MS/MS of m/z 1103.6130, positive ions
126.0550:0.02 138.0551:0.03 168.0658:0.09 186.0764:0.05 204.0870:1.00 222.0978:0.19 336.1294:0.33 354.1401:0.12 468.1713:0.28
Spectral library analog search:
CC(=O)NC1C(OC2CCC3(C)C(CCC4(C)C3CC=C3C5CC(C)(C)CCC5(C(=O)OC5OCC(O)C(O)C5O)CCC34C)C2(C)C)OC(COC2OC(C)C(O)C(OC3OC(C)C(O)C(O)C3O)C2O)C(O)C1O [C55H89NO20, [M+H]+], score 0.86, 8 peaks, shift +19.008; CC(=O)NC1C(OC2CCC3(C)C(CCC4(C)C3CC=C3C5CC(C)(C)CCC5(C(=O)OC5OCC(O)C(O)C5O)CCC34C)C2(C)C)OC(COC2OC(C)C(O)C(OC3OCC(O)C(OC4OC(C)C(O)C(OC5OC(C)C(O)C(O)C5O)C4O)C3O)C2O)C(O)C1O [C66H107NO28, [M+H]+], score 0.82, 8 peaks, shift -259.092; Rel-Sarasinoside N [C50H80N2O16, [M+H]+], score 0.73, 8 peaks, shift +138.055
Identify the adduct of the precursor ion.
[M+NH4]+
Elemental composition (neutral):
C54H87NO21
Exercise: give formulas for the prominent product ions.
468.1713 C18H30NO13+, 204.0870 C8H14NO5+
Diagnostic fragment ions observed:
204.0870 = HexNAc oxonium
Which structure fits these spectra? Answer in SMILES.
OC1C(OC(=O)C23CCC(C)(C)CC2C2=CCC4C5(C)CCC(OC6OC(COC7OCC(O)C(O)C7OC7OCC(O)C(O)C7O)C(O)C(O)C6NC(C)=O)C(C)(C)C5CCC4(C)C2(C)CC3)OC(CO)C(O)C1O
MS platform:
Orbitrap ID-X
CE:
NCE 20
